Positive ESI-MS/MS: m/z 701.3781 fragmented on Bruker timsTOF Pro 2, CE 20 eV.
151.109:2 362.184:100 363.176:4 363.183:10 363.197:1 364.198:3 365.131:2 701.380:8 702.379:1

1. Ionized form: [2M+Na]+
2. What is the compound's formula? C20H25N3O2
3. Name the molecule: 5-(2-methyl-octahydro-1H-indole-1-carbonyl)-2-(4-methylphenyl)-2,3-dihydro-1H-pyrazol-3-one
4. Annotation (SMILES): C12CCCCC1CC(C)N2C(=O)c1cc(=O)n(-c2ccc(C)cc2)[nH]1
